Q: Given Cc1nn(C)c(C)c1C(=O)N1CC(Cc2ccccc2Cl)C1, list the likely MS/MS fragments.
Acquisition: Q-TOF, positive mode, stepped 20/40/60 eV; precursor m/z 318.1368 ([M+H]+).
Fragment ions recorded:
strong (>30%): 318.1372 137.0713 125.0156
medium (5-30%): 130.0778 129.0701
weak (<5%): 166.0980 165.0470 128.0623 115.0548 111.0920 89.0391
CCS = 175.4
